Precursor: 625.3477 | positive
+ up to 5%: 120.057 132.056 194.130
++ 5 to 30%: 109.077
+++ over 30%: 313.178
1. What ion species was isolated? [2M+H]+
2. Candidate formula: C16H20N6O
3. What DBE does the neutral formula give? 10
4. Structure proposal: Cc1n[nH]c(C)c1C1COCCN1Cc1cnc2cnccn12
5. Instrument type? Bruker timsTOF Pro 2
6. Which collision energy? 20/40/60 eV combined
7. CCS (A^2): 239.1
